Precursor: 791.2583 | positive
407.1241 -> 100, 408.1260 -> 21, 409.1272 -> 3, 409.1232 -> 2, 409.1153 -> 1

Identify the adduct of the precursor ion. [2M+Na]+. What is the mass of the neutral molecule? 384.1355. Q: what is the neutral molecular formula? C17H24N2O6S. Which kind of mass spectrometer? Bruker timsTOF Pro 2. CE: 40 eV. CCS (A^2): 256.7.
